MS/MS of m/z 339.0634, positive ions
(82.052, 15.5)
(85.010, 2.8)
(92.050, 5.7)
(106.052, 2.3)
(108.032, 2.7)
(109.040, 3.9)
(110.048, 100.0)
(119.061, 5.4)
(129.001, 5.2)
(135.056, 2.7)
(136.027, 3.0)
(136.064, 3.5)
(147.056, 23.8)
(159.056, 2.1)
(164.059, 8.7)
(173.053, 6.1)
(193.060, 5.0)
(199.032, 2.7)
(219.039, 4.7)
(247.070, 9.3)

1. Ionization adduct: [M+H]+
2. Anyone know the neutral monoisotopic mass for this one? 338.0548
3. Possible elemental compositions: C9H15ClN6O4S (-0.8 ppm), C9H13Cl2FN8O (-3.6 ppm), C12H13F3N2O4S (+3.9 ppm); 124 CHNOPSFCl formulas within 10 ppm
4. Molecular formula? C12H13F3N2O4S
5. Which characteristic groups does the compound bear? amide; sulfone; pyridine; trifluoromethyl
6. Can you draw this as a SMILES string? O=C(Nc1ccc(OCC(F)(F)F)nc1)C1CCS(=O)(=O)C1
7. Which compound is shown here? 1,1-dioxo-N-[6-(2,2,2-trifluoroethoxy)pyridin-3-yl]-1lambda6-thiolane-3-carboxamide
8. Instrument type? Bruker timsTOF Pro 2
9. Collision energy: 60 eV
